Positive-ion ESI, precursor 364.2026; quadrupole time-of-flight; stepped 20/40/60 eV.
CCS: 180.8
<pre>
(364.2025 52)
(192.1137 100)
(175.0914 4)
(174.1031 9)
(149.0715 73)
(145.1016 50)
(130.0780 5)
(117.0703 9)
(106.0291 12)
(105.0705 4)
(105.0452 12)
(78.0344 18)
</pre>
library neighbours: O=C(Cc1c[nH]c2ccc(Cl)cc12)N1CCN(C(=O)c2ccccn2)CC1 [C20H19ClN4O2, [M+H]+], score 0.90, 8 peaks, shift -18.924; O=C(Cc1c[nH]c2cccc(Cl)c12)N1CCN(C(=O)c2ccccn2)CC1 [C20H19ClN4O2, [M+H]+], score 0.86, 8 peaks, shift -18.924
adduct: [M+H]+
candidate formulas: C16H30ClF4NO (+0.3 ppm), C10H28F2N7O3P (-1.7 ppm), C22H25N3O2 (+1.8 ppm), C19H29N3O2S (-7.5 ppm); 43 CHNOPSFCl formulas within 10 ppm
formula: C22H25N3O2
fragments: 192.1137 C10H14N3O+; 174.1031 C10H12N3+; 149.0715 C8H9N2O+; 145.1016 C11H13+; 117.0703 C9H9+; 106.0291 C6H4NO+; 105.0452 C6H5N2+; 78.0344 C5H4N+
smiles: O=C(Cc1ccc2c(c1)CCCC2)N1CCN(C(=O)c2ccccn2)CC1
name: 1-[4-(pyridine-2-carbonyl)piperazin-1-yl]-2-(5,6,7,8-tetrahydronaphthalen-2-yl)ethan-1-one
